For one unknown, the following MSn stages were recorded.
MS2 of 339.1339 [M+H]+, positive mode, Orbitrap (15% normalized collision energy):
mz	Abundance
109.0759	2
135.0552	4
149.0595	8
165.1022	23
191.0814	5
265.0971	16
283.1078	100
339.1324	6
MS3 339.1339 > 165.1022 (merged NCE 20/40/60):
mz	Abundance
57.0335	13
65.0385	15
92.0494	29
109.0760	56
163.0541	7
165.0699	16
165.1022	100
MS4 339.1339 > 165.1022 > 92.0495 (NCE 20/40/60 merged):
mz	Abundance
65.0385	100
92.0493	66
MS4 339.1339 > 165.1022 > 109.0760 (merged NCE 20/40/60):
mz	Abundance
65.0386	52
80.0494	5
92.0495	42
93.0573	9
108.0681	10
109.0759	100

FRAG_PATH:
C19H19N2O4+ -(C10H6O3)-> C9H13N2O+ -(C3H7NO)-> C6H6N+
C19H19N2O4+ -(C10H6O3)-> C9H13N2O+ -(C3H4O)-> C6H9N2+
FORMULA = C19H18N2O4
SMILES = CCC(=O)Nc1ccc(NC(=O)CC2OC(=O)c3ccccc32)cc1
